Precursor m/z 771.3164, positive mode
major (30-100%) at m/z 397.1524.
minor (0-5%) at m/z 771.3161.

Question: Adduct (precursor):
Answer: [2M+Na]+
Question: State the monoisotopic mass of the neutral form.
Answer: 374.1630
Question: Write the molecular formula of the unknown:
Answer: C23H22N2O3
Question: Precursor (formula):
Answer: C46H44N4NaO6+
Question: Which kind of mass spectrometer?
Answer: Bruker timsTOF Pro 2
Question: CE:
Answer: stepped 20/40/60 eV
Question: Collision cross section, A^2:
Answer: 265.0
